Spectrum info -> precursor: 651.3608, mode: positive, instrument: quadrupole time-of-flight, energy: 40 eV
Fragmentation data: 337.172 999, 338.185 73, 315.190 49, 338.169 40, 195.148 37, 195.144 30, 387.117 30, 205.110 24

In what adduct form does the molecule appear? [2M+Na]+. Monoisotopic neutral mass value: 314.1855. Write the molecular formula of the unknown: C16H22N6O. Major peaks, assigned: 337.172 C16H22N6NaO+. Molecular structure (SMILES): Cc1nn(C)cc1C(=O)N1CCCC1c1ccc(N(C)C)nn1.
